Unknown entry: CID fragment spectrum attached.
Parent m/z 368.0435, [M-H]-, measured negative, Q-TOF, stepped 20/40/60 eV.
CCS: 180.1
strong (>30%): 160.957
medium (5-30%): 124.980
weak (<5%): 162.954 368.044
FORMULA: C15H16Cl2F3NO2
SMILES: O=C(COc1cc(Cl)ccc1Cl)NC1CCCC(C(F)(F)F)C1
